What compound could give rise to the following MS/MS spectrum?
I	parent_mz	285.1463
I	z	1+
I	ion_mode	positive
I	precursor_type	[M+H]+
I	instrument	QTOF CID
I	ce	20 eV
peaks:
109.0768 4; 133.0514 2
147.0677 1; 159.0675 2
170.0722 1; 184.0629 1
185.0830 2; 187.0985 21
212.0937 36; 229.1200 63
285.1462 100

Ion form [M+H]+; neutral M computed as 285.1463 - 1.0073 = 284.1390.
Entry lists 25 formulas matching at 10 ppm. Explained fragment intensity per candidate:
C14H16N6O +1.6 ppm, 100%
C9H16F4N6 +6.2 ppm, 95%
C11H22F2N2O2S +7.1 ppm, 93%
best_formula=C14H16N6O ppm_error=+1.6 rdbe=10
Peak-by-peak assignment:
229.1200 C11H13N6+, loss of C3H4O
212.0937 C11H10N5+, loss of C3H7NO
187.0985 C10H11N4+, loss of C4H6N2O
109.0768 C6H9N2+, loss of C8H8N4O
Spectrum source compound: c1(N2CCCC(c3noc(CC)n3)C2)nccnc1C#N, C14H16N6O.
